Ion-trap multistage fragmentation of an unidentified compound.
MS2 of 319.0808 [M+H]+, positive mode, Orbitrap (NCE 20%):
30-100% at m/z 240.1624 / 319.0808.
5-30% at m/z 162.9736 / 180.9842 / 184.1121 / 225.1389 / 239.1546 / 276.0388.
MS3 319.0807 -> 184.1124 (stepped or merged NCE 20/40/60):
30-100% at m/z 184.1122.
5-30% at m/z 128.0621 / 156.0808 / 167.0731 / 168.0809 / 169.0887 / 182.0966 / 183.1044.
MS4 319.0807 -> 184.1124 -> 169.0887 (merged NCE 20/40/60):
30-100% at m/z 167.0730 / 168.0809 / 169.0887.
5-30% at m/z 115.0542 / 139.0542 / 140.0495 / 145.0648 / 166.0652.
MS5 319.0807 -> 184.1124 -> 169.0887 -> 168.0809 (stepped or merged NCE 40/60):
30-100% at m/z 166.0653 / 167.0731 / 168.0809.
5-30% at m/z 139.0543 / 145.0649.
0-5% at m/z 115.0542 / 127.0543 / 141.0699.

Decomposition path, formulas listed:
C16H20BrN2+ -(C3H6BrN)-> C13H14N+ -(CH3)-> C12H11N+ -(H)-> C12H10N+
- Formula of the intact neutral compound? C16H19BrN2
- Annotation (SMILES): CCN1CCn2c3c(c4cc(Br)ccc42)CCCC31
- State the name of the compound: Antidepressant agent 1
